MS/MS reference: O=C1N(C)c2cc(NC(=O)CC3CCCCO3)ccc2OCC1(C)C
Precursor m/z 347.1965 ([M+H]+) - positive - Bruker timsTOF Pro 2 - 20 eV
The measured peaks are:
s (over 30%): [151.087 [C8H11N2O+] 221.129 [C12H17N2O2+]]
m (5 to 30%): [277.156 [C15H21N2O3+] 347.198 [C19H27N2O4+]]
w (up to 5%): [85.066 [C5H9O+] 329.187 [C19H25N2O3+]]
